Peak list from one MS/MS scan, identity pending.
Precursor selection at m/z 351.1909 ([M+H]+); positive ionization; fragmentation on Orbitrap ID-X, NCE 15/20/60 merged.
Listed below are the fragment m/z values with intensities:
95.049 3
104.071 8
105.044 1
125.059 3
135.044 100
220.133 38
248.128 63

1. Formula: C18H26N2O5
2. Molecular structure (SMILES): COC(=O)CCNC(=O)C(CC(C)C)NC(=O)c1ccc(OC)cc1
